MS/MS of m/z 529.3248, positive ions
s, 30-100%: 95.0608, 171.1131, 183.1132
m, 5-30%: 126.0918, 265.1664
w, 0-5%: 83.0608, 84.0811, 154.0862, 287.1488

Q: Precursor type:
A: [2M+H]+
Q: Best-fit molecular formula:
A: C13H20N4O2
Q: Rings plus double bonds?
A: 6
Q: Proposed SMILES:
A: CC(=O)N1CCC(C)(C(=O)NCc2c[nH]nc2C)C1
Q: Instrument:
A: Bruker timsTOF Pro 2
Q: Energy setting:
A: 40 eV
Q: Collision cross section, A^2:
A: 221.2
